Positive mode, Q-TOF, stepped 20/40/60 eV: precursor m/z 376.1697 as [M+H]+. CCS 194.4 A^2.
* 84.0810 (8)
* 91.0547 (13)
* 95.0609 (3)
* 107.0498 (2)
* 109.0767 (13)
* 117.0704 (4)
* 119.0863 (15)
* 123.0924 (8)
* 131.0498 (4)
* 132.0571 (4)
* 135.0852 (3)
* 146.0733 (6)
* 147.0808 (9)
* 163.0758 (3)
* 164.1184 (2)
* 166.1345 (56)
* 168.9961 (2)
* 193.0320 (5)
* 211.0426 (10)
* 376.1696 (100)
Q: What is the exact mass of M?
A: 375.1617
Q: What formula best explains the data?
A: C19H25N3O3S
Q: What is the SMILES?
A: Cn1nccc1C1CCN(S(=O)(=O)c2cccc3c2OC(C)(C)C3)CC1
Q: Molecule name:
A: 1-[(2,2-dimethyl-2,3-dihydro-1-benzofuran-7-yl)sulfonyl]-4-(1-methyl-1H-pyrazol-5-yl)piperidine
